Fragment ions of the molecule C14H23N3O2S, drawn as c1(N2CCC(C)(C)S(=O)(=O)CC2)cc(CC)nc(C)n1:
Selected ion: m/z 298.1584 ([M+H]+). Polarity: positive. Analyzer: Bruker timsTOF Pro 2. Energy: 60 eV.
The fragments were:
peaks <- data.frame(mz = c(80.0498, 96.0681, 97.0765, 107.0607, 121.0763, 122.0840, 137.1074, 138.1026, 150.1028, 161.1070, 162.1026, 164.1187, 166.1339, 176.1187, 177.1270, 204.1505, 218.1647),
  intensity = c(133, 60, 224, 437, 74, 290, 186, 77, 999, 62, 138, 360, 128, 90, 60, 110, 61),
  ion = c(NA, NA, NA, "C6H7N2+", "C7H9N2+", "C7H10N2+", NA, "C7H12N3+", "C8H12N3+", "C10H13N2+", "C9H12N3+", "C9H14N3+", "C9H16N3+", "C10H14N3+", NA, "C12H18N3+", "C13H20N3+"))
CCS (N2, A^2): 170.0
